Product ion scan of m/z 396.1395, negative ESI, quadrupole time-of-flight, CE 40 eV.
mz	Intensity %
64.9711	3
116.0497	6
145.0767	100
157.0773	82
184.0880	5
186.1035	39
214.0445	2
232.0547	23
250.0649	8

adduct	[M-H]-
neutral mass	397.1460
formula	C21H23N3O3S
groups	sulfonamide; benzene ring; pyrazole
smiles	Cc1nn(-c2ccccc2)cc1CNS(=O)(=O)CCc1ccc2c(c1)CCO2
